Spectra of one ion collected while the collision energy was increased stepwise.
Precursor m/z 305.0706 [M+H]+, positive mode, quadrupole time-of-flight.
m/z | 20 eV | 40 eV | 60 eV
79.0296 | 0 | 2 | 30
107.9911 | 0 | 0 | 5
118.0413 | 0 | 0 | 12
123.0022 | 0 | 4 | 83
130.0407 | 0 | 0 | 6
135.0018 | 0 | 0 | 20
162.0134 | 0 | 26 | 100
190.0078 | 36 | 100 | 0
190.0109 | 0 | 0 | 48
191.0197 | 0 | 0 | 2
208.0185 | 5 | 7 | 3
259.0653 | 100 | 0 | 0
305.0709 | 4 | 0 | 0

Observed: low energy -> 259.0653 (C12H11N4OS+) base peak; high energy -> 162.0134 (C7H4N3S+) base peak.
{"fragments": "259.0653 C12H11N4OS+; 190.0078 C8H4N3OS+; 162.0134 C7H4N3S+; 135.0018 C6H3N2S+; 123.0022 C5H3N2S+; 79.0296 C4H3N2+", "formula": "C13H12N4O3S", "smiles": "O=C(O)C1CCCN1C(=O)c1csc(-c2ncccn2)n1"}
